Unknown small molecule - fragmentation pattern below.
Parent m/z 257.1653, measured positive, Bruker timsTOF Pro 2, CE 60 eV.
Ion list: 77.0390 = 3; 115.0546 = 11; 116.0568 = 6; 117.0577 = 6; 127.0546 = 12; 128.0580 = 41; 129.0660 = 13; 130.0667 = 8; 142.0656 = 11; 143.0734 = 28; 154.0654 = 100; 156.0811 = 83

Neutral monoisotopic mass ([M+H]+): 257.1653 - 1.0073 = 256.1580 Da
Searched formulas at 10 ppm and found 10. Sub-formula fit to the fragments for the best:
C16H20N2O +1.8 ppm, 79%
C6H18F2N8O +3.4 ppm, 64%
C9H17FN8 +7.8 ppm, 76%
Top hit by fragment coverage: C16H20N2O [+1.8 ppm, RDBE 8]
Given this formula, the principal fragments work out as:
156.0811 C11H10N+, loss of C5H11NO
154.0654 C11H8N+, loss of C5H13NO
143.0734 C10H9N+, loss of C6H12NO
142.0656 C10H8N+, loss of C6H13NO
127.0546 C10H7+, loss of C6H14N2O
Fragment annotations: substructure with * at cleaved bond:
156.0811 *CCc1ccnc2ccccc12
154.0654 *CCc1ccnc2ccccc12
143.0734 *Cc1ccnc2ccccc12
142.0656 *Cc1ccnc2ccccc12
Candidate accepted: CCC(C)NC(=O)CCc1ccnc2ccccc12, C16H20N2O.
